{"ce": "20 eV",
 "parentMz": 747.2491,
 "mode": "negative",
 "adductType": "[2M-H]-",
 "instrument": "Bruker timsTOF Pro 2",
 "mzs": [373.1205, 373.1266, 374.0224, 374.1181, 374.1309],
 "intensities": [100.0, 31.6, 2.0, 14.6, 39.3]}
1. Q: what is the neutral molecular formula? C19H22N2O4S
